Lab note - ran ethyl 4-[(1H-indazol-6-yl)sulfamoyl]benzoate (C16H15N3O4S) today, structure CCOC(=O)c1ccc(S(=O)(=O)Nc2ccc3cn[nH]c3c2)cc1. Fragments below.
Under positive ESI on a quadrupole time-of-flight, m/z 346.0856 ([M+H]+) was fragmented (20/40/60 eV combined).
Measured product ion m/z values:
#Ion m/z,Abundance [%]
79.042,4
104.050,4
105.046,18
106.053,30
132.056,15
133.064,84
180.081,4
181.078,2
208.085,5
236.083,59
318.055,14
346.086,100
CCS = 191.5
